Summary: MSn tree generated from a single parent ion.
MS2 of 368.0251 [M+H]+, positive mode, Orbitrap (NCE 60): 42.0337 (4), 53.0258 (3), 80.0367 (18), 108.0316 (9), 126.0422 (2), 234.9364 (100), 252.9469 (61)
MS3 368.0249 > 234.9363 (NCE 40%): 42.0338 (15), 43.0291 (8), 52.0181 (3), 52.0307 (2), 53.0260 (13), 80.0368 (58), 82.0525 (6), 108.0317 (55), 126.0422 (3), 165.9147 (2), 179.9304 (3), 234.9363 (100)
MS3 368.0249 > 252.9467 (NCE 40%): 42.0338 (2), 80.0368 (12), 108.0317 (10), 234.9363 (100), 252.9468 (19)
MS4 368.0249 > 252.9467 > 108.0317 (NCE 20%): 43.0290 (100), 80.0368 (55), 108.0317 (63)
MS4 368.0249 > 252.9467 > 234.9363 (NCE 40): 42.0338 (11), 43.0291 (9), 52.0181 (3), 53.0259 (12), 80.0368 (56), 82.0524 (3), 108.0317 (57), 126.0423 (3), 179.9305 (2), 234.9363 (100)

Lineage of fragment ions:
C14H15IN3O+ -(C9H11N)-> C5H4IN2O+
formula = C14H14IN3O
smiles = CC1Cc2ccccc2N1C(=O)c1nn(C)cc1I
